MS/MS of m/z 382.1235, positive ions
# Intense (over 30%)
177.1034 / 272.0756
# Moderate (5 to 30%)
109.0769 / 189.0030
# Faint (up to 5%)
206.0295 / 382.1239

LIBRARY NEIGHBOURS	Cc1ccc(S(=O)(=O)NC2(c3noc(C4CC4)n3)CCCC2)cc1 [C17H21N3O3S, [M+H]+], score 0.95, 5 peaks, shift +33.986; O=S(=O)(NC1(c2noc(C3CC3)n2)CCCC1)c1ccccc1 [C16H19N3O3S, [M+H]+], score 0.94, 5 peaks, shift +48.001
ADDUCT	[M+H]+
CANDIDATE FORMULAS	C19H24ClNO3S (-0.8 ppm), C17H20FN3O4S (+1.0 ppm), C14H18F3N3O6 (+3.8 ppm), C22H20ClNO3 (+8.0 ppm), C10H21F2N3O10 (-8.6 ppm); 126 CHNOPSFCl formulas within 10 ppm
FORMULA	C17H20FN3O4S
FRAGMENTS	272.0756 C12H15FNO3S+, 189.0030 C7H6FO3S+
GROUPS	methoxy; sulfonamide; benzene ring; aryl fluoride
SMILES	COc1ccc(S(=O)(=O)NC2(c3noc(C4CC4)n3)CCCC2)cc1F
NAME	N-[1-(5-cyclopropyl-1,2,4-oxadiazol-3-yl)cyclopentyl]-3-fluoro-4-methoxybenzene-1-sulfonamide
INSTRUMENT	Bruker timsTOF Pro 2
COLLISION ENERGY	20 eV
CCS	186.4
